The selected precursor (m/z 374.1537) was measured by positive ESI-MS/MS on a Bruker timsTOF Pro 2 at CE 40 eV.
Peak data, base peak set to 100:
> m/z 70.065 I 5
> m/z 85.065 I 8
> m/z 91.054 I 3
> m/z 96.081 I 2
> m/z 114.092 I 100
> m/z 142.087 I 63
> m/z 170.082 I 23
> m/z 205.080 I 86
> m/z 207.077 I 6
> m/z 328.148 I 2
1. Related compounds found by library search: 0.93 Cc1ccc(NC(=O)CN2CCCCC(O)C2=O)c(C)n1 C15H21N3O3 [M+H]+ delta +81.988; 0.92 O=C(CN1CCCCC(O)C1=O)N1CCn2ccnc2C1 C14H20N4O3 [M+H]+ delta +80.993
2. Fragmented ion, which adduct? [M+H]+
3. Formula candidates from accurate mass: C27H19NO (-0.6 ppm), C19H23N3O3S (+1.1 ppm), C17H25F2N3S2 (+1.7 ppm), C11H19F4N7O3 (-5.7 ppm), C16H19N7O4 (-9.2 ppm); 86 CHNOPSFCl formulas within 10 ppm
4. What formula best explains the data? C19H23N3O3S
5. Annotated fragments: 205.080 C11H13N2S+, 142.087 C7H12NO2+, 114.092 C6H12NO+
6. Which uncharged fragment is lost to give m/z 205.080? C8H11NO3
7. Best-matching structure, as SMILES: Cc1nc(NC(=O)CN2CCCCC(O)C2=O)sc1Cc1ccccc1
